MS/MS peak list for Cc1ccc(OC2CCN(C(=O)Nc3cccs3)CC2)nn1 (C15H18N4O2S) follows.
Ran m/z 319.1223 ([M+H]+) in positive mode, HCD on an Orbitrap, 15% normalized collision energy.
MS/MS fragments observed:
HIGH at m/z 209.0745, 84.0807, 167.0274.
MID at m/z 110.0600.
LOW at m/z 153.0117, 319.1219, 155.0274, 126.0008, 180.9844, 162.9738, 111.0553.
